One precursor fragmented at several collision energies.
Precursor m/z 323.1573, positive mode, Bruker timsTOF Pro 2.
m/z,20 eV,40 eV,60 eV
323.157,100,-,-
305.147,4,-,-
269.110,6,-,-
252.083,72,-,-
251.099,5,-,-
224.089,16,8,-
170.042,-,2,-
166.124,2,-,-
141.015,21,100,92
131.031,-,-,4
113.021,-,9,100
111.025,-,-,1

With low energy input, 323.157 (C17H21F2N2O2+) is the prominent product ion; with high energy input, 113.021 (C6H3F2+) is.
What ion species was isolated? [M+H]+. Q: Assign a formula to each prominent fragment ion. 252.083 C13H12F2NO2+, 224.089 C12H12F2NO+, 141.015 C7H3F2O+, 113.021 C6H3F2+. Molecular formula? C17H20F2N2O2. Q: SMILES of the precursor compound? O=C(NCC1CC1)C1CCCN(C(=O)c2cc(F)cc(F)c2)C1.
